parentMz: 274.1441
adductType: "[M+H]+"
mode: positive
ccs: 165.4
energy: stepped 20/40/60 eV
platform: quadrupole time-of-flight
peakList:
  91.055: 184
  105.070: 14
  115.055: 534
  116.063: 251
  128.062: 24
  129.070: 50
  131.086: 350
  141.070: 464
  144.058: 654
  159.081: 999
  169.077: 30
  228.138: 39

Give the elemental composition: C16H19NO3
Proposed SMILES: C1CCC1(NC(=O)C1CC1c1ccccc1C)C(=O)O
